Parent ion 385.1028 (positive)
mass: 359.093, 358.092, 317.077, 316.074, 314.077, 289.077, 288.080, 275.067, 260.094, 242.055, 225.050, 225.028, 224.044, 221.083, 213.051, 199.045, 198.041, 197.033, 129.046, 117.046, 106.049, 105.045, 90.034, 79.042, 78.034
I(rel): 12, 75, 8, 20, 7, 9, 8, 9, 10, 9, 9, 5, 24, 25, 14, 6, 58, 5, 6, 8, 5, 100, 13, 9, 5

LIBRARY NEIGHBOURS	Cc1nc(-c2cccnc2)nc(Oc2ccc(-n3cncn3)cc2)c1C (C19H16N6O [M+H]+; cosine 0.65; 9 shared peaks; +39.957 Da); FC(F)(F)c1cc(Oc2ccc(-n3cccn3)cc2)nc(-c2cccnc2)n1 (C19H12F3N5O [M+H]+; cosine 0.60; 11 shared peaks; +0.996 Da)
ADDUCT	[M+H]+
NEUTRAL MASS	384.0946
FORMULA	C18H11F3N6O
SMILES	FC(F)(F)c1cc(Oc2ccc(-n3cncn3)cc2)nc(-c2cccnc2)n1
INSTRUMENT	Bruker timsTOF Pro 2
COLLISION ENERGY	60 eV
CCS	186.8
